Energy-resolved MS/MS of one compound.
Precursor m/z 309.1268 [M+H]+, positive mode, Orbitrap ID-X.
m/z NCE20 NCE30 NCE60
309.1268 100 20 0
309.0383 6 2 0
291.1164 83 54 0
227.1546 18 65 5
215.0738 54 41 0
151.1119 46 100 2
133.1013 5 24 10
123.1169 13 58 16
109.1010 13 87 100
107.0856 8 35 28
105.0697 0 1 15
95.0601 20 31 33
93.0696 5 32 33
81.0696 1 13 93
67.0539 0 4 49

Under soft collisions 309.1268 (C15H21N2O3S+) leads; under hard collisions 109.1010 (C8H13+) leads.
Neutral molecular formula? C15H20N2O3S. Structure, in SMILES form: CC1(C)C2CCC1(CS(=O)(=O)Nc1ccccn1)C(=O)C2.
